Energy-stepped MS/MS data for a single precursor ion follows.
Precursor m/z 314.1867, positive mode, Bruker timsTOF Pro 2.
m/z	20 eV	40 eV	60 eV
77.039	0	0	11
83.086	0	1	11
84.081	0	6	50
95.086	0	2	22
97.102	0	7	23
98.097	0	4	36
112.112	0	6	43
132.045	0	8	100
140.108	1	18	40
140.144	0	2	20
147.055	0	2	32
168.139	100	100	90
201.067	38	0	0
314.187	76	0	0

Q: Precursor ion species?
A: [M+H]+
Q: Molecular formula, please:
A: C18H23N3O2
Q: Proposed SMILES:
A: CC1CCCN(C(=O)CCn2ncc(=O)c3ccccc32)CC1
